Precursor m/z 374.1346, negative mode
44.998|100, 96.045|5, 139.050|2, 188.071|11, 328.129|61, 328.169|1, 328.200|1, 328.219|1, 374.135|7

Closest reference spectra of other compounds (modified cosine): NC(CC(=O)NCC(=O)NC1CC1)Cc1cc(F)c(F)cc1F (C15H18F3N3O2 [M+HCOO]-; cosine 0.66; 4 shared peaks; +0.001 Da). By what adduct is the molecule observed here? [M+HCOO]-. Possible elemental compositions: C12H19F4N3O3 (+0.4 ppm), C9H23N5O6S (-1.5 ppm), C17H19N3O4 (-3.5 ppm); 22 CHNOPSFCl formulas within 5 ppm. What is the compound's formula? C17H19N3O4. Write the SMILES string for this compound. COc1cccc(N2CC(NC(=O)NCc3ccco3)CC2=O)c1. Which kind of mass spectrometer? Orbitrap ID-X. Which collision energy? NCE 15.
